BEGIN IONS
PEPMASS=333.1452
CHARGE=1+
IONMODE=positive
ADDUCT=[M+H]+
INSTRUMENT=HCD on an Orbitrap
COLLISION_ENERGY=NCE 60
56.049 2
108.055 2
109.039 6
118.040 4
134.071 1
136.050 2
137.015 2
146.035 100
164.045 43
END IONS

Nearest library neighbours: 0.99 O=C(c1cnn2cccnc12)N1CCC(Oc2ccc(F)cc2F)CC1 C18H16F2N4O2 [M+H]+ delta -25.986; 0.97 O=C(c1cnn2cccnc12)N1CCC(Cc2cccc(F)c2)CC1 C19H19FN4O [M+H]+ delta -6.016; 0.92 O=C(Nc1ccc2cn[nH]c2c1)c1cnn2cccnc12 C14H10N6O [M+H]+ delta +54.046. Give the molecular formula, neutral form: C18H16N6O. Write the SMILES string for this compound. Cc1cc(C)n(-c2cccc(NC(=O)c3cnn4cccnc34)c2)n1.
